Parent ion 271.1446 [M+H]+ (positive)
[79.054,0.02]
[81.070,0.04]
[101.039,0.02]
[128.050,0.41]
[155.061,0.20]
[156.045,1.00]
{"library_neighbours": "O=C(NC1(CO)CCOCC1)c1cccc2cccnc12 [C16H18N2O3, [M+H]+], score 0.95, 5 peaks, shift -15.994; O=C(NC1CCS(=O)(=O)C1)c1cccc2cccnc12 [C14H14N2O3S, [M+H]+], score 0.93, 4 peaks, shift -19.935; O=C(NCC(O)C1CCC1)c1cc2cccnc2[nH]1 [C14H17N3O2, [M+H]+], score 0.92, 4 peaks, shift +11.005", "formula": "C16H18N2O2", "fragments": "156.045 C10H6NO+, 155.061 C10H7N2+, 128.050 C9H6N+, 81.070 C6H9+", "groups": "amide, alcohol, benzene ring, pyridine", "smiles": "O=C(NC1CCC(O)CC1)c1cccc2cccnc12", "instrument": "Bruker timsTOF Pro 2", "collision_energy": "40 eV", "ccs": "166.6"}
